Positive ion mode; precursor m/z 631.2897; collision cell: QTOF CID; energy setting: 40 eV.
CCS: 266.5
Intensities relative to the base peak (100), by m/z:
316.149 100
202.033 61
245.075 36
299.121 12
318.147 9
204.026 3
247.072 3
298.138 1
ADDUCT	[2M+H]+
FORMULA	C17H21N3OS
SMILES	Cc1nc(-c2ccc(C(=O)N3CCNC(C)(C)C3)cc2)cs1
NAME	3,3-dimethyl-1-[4-(2-methyl-1,3-thiazol-4-yl)benzoyl]piperazine
